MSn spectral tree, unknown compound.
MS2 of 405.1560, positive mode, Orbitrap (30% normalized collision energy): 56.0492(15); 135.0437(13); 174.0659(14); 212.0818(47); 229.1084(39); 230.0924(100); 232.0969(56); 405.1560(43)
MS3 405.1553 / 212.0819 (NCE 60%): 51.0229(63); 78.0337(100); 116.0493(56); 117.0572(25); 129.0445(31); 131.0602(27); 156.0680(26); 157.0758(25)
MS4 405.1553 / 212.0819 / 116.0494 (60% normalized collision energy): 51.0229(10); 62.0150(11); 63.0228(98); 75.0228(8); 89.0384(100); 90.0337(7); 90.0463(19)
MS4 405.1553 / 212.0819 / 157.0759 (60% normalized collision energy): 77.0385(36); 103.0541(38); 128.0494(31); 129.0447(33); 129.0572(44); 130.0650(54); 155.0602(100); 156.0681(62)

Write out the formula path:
C22H21N4O4+, minus C10H11NO3 gives C12H10N3O+, minus C4H4N2O gives C8H6N+
C22H21N4O4+, minus C10H11NO3 gives C12H10N3O+, minus C2HNO gives C10H9N2+
- Which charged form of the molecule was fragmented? [M+H]+
- MolecularFormula: C22H20N4O4
- What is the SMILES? c1(=O)ccc(-c2ccncc2)nn1C1CN(C(=O)CC2COc3ccccc3O2)C1
